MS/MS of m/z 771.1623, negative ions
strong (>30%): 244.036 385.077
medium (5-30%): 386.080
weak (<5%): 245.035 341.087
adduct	[2M-H]-
neutral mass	386.0849
formula	C18H15FN4O3S
instrument	Bruker timsTOF Pro 2
collision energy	stepped 20/40/60 eV
ccs	255.6
